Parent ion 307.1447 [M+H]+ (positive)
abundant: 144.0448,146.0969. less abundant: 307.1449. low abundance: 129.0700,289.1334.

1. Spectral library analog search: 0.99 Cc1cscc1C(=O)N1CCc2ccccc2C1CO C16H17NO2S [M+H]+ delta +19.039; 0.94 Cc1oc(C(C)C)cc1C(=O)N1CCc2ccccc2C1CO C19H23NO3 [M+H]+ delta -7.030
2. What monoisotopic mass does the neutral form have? 306.1368
3. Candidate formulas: C19H18N2O2 (+1.9 ppm), C9H19FN8OS (-4.0 ppm), C13H23ClN2O4 (+9.1 ppm); 34 CHNOPSFCl formulas within 10 ppm
4. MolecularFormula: C19H18N2O2
5. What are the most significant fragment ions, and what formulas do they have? 289.1334 C19H17N2O+; 146.0969 C10H12N+; 144.0448 C9H6NO+
6. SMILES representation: O=C(c1cccc2cc[nH]c12)N1CCc2ccccc2C1CO
7. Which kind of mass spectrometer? Bruker timsTOF Pro 2
8. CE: 20 eV
9. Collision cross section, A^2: 171.8
